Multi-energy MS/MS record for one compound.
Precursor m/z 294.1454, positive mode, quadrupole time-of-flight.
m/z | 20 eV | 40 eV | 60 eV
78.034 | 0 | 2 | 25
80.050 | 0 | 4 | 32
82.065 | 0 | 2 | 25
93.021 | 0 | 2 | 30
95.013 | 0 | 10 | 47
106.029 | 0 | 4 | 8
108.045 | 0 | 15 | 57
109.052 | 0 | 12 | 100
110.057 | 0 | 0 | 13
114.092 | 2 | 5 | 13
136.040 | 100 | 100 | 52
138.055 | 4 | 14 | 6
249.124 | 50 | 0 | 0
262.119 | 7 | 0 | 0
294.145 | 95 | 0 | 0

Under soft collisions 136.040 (C7H6NO2+) leads; under hard collisions 109.052 (C6H7NO+) leads.
{"adduct": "[M+H]+", "formula": "C14H19N3O4", "smiles": "COCC1(C(N)=O)CCCN1C(=O)c1ccc(OC)nc1", "name": "2-(methoxymethyl)-1-(6-methoxypyridine-3-carbonyl)pyrrolidine-2-carboxamide"}
